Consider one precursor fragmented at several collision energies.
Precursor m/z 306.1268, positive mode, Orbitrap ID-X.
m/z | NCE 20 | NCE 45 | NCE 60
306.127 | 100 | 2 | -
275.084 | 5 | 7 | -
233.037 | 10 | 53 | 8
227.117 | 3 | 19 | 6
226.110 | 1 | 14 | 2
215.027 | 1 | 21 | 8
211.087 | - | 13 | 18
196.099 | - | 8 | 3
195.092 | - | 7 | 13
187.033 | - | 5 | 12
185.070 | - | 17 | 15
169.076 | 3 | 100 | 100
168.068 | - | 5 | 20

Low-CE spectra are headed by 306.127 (C15H20N3O2S+); high-CE spectra are headed by 169.076 (C11H9N2+).
What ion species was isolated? [M+H]+
Q: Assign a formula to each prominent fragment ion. 233.037 C11H9N2O2S+, 215.027 C11H7N2OS+, 195.092 C13H11N2+, 187.033 C10H7N2S+, 169.076 C11H9N2+, 168.068 C11H8N2+
Give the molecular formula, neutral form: C15H19N3O2S
So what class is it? Organoheterocyclic compounds > Pyridines and derivatives > Pyridinesulfonamides
Structure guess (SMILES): CNS(=O)(=O)c1cccnc1Nc1cccc(C(C)C)c1
